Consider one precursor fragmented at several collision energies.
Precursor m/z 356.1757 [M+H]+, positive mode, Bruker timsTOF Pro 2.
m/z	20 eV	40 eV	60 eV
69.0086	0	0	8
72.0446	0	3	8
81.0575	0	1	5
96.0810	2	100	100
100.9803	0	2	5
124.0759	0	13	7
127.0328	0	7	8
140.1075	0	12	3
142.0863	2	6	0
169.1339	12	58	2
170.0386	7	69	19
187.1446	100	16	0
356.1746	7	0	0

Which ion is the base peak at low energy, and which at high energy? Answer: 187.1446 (C9H19N2O2+) and 96.0810 (C6H10N+), respectively.
FRAGMENTS	187.1446 C9H19N2O2+; 170.0386 C6H8N3OS+; 169.1339 C9H17N2O+; 140.1075 C8H14NO+; 124.0759 C7H10NO+; 96.0810 C6H10N+
FORMULA	C15H25N5O3S
SMILES	CCCc1nnc(NC(=O)N2CCCC(O)(CC(=O)N(C)C)C2)s1
